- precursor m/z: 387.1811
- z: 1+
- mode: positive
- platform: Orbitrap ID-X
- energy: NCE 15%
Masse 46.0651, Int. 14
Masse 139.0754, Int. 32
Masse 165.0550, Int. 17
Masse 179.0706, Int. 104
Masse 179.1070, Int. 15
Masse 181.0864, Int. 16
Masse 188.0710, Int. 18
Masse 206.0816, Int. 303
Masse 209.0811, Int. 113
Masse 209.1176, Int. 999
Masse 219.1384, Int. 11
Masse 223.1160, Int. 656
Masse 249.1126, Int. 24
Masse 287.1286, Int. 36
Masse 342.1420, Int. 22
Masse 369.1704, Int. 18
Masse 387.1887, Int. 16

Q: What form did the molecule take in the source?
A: [M+H]+
Q: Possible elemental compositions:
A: C10H24ClF5N8 (+1.5 ppm), C22H26O6 (+2.3 ppm), C16H27FN6S2 (+4.0 ppm); 47 CHNOPSFCl formulas within 5 ppm
Q: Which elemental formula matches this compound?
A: C22H26O6
Q: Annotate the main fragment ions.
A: 287.1286 C17H19O4+; 209.1176 C12H17O3+; 209.0811 C11H13O4+; 179.0706 C10H11O3+; 139.0754 C8H11O2+
Q: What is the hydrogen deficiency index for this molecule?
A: 10
Q: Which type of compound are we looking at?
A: Phenylpropanoids and polyketides / Cinnamaldehydes
Q: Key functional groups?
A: aldehyde, methoxy, benzene ring
Q: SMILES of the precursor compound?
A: C(=O)C=Cc1ccc(OC(C)Cc2cc(OC)c(OC)c(OC)c2)c(OC)c1
